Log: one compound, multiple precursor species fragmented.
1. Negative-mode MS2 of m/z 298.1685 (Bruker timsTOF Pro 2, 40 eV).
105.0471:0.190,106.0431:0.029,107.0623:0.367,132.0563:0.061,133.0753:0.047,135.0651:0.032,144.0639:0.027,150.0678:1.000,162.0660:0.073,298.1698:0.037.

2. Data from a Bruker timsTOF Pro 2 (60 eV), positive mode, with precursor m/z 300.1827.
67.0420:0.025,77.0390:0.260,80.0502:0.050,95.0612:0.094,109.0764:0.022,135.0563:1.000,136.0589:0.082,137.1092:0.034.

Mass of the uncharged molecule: 299.1758 from 298.1685 as [M-H]-; 299.1754 from 300.1827 as [M+H]+.
Question: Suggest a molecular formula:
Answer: C16H21N5O
Question: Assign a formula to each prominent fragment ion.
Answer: from the [M+H]+ precursor, 137.1092 C8H13N2+, 135.0563 C7H7N2O+, 95.0612 C5H7N2+, 80.0502 C5H6N+
Question: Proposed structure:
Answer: Cn1nccc1C1CCCN(C(=O)c2n[nH]c3c2CCC3)C1
